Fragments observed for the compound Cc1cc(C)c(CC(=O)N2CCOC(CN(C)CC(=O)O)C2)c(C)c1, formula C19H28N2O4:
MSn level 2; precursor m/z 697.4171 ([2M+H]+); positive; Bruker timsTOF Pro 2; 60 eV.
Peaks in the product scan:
strong (>30%): 133.102 [C10H13+] 189.124 [C8H17N2O3+] 349.210 [C19H29N2O4+]
medium (5-30%): 100.075 [C5H10NO+] 102.055 [C4H8NO2+] 260.163 [C16H22NO2+]
